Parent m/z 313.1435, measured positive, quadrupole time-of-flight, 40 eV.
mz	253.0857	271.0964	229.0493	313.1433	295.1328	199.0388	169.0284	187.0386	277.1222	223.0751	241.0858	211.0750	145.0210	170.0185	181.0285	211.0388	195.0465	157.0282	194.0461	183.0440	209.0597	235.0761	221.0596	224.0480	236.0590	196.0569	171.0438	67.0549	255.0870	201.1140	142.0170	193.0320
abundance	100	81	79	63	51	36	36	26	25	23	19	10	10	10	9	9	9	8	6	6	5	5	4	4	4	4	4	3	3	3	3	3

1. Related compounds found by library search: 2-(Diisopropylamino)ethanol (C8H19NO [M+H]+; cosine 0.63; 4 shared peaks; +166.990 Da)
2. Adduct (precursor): [M+H]+
3. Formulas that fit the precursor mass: C19H20O4 (+0.2 ppm), C14H21ClN4O2 (+2.9 ppm), C10H19F3N6S (+5.8 ppm), C7H17F5N6O2 (+9.3 ppm); 40 CHNOPSFCl formulas within 10 ppm
4. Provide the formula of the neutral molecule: C14H21ClN4O2
5. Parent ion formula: C14H22ClN4O2+
6. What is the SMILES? CC1CC(O)CN1c1ncc(Cl)c(N2CC(O)CC2C)n1
7. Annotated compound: 1-[5-chloro-4-(4-hydroxy-2-methylpyrrolidin-1-yl)pyrimidin-2-yl]-5-methylpyrrolidin-3-ol
